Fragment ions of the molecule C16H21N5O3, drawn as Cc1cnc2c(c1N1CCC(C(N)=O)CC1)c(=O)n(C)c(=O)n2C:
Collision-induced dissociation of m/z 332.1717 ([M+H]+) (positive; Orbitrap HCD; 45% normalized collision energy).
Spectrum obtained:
67.0541	17
69.0697	5
82.0649	18
95.0489	46
112.0754	9
149.0707	20
206.0923	47
220.0953	7
221.1032	30
233.1032	74
259.1188	6
285.1347	26
287.1504	13
297.1346	100
315.1450	82
332.1715	42
